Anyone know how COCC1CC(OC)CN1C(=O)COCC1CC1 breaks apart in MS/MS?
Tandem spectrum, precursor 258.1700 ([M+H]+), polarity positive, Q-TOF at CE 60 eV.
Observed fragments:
strong (>30%): 82.0646 [C5H8N+]
medium (5-30%): 67.0412 [C4H5N+] 71.0489 [C4H7O+] 80.0493 [C5H6N+]
weak (<5%): 65.0376 [C5H5+] 70.0279 [C3H4NO+] 77.0385 81.0336 [C5H5O+] 82.0299 [C4H4NO+] 84.0452 [C4H6NO+] 97.0665 [C6H9O+] 172.0958 [C8H14NO3+]
Collision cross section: 157.2
